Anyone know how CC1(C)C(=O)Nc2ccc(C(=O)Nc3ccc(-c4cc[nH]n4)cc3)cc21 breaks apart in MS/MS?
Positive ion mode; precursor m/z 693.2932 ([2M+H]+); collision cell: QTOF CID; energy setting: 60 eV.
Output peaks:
strong (>30%): 188.071 [C11H10NO2+]
medium (5-30%): 160.077 [C10H10NO+] 319.158 [C19H19N4O+]
weak (<5%): 160.086 [C9H10N3+]
